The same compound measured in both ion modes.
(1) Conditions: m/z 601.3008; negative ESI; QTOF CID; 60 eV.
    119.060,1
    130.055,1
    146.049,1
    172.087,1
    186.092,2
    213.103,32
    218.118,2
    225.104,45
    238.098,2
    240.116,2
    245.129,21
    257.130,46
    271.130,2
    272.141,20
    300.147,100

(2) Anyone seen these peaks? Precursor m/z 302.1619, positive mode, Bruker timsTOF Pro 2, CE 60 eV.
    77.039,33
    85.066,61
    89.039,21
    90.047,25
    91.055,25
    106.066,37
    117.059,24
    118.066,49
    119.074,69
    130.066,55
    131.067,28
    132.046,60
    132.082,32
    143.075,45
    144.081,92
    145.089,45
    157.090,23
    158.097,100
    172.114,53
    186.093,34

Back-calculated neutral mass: 301.1540 from 601.3008 as [2M-H]-; 301.1546 from 302.1619 as [M+H]+.
1. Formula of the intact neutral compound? C15H19N5O2
2. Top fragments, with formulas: from the [M+H]+ precursor, 158.097 C11H12N+; 144.081 C10H10N+; 132.046 C8H6NO+; 130.066 C9H8N+; 85.066 C5H9O+
3. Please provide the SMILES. COCCC1(C(=O)Nc2ccc(Cc3nnn[nH]3)cc2)CC1
